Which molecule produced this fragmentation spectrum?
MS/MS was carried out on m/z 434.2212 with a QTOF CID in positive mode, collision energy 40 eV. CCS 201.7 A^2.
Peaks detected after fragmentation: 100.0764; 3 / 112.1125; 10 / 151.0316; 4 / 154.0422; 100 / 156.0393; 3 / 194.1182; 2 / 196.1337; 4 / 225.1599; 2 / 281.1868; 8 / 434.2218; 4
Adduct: [M+H]+
Formula: C23H32ClN3O3
Smiles: CN1C(=O)CC(C(=O)N2CCC(C)(CN3CCOCC3)CC2)C1c1cccc(Cl)c1
